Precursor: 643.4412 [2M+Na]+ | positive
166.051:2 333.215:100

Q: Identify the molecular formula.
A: C17H30N2O3
Q: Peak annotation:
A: 333.215 C17H30N2NaO3+
Q: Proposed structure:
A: C1(O)(CC)CCC(NC(=O)N2CCC3(CCCOC3)C2)CC1
Q: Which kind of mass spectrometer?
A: Bruker timsTOF Pro 2
Q: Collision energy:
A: 60 eV
Q: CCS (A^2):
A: 250.3
